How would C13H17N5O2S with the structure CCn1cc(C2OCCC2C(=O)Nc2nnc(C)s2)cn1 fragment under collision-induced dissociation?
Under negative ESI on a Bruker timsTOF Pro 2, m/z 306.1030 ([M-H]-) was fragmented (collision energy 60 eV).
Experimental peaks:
85.028 [6] / 95.025 [8] / 95.061 [9] / 107.061 [18] / 109.039 [6] / 119.061 [5] / 120.056 [4] / 123.056 [8] / 134.084 [5] / 135.020 [5] / 135.092 [8] / 137.072 [100] / 165.104 [5] / 189.077 [4] / 203.094 [4] / 205.073 [17] / 217.074 [15] / 233.104 [61]
CCS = 174.9
